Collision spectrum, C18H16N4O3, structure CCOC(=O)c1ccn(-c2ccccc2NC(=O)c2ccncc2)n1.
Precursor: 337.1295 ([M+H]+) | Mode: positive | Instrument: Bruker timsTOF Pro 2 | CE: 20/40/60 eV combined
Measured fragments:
78.0352	14
106.0299	17
116.0505	7
142.0526	4
143.0610	5
168.0568	13
186.0671	4
212.0464	5
218.0718	3
219.0803	4
220.0877	15
232.0759	5
245.0829	5
246.0906	9
247.0987	100
273.0783	9
291.0887	53
309.0987	4
319.1198	6
337.1300	69
CCS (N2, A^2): 181.3
